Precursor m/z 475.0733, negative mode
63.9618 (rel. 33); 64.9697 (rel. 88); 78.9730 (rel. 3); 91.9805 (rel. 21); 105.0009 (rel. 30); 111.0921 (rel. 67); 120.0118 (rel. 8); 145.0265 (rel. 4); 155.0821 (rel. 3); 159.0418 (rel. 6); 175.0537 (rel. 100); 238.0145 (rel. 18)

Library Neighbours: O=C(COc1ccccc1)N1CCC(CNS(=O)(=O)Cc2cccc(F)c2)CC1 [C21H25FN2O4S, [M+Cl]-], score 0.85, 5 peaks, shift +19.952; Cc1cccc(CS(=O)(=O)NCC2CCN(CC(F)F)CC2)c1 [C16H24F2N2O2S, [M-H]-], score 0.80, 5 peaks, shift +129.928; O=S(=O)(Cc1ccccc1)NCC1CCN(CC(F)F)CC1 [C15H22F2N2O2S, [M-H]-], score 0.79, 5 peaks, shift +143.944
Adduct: [M+Cl]-
Neutral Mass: 440.1051
Formula: C17H23F3N2O4S2
Groups: sulfonamide; benzene ring; piperidine; trifluoromethyl
Smiles: C1(CNS(=O)(=O)Cc2ccc(C(F)(F)F)cc2)CCN(S(=O)(=O)C2CC2)CC1
Instrument: Orbitrap ID-X
Collision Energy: NCE 60
